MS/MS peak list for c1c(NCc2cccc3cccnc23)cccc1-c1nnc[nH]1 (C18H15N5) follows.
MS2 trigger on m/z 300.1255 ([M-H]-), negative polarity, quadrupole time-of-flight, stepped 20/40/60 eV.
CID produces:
strong (>30%): 158.0596 300.1262
medium (5-30%): 103.0433 131.0491
weak (<5%): 102.0353 117.0457
CCS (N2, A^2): 178.3
